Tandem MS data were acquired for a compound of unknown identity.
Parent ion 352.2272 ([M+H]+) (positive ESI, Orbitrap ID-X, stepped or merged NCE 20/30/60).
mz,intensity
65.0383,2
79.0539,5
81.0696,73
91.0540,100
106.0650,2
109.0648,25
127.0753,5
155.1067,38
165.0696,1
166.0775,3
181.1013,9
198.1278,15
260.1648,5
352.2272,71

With [M+H]+ as the ion type, we get M = 352.2272 - 1.0073 = 351.2199.
With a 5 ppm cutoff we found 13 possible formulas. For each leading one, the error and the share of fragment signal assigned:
C23H29NO2 +0.3 ppm, 100%
C16H29N7S -1.7 ppm, 71%
C20H30FNO3 -3.0 ppm, 90%
C16H26FN7O +4.7 ppm, 79%
C23H29NO2 explains the most fragment signal, so it is taken as the formula (+0.3 ppm, 10 rings plus double bonds).
Assigned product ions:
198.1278 C14H16N+, loss of C9H14O2
181.1013 C14H13+, loss of C9H17NO2
155.1067 C9H15O2+, loss of C14H15N
109.0648 C7H9O+, loss of C16H21NO
91.0540 C7H7+, loss of C16H23NO2; benzyl/tropylium
81.0696 C6H9+, loss of C17H21NO2
79.0539 C6H7+, loss of C17H23NO2
Product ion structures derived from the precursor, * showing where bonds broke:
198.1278 *N(Cc1ccccc1)Cc1ccccc1
155.1067 *C1CCC(C(=O)OCC)CC1
109.0648 *C(=O)C1CCC(*)CC1
81.0696 *C1CCC(*)CC1
These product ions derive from CCOC(=O)C1CCC(N(Cc2ccccc2)Cc2ccccc2)CC1, molecular formula C23H29NO2.
